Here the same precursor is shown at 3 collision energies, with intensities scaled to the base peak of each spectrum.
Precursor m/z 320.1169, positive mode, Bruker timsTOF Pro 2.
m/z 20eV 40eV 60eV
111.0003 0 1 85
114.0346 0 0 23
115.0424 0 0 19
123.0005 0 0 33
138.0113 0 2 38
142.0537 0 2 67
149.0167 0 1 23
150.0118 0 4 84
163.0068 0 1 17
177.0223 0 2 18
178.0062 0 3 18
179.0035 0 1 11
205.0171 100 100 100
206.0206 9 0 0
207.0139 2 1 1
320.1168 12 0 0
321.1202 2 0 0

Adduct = [M+H]+
Formula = C16H18ClN3O2
Smiles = CC1CCOCCN1C(=O)c1cnn(-c2cccc(Cl)c2)c1
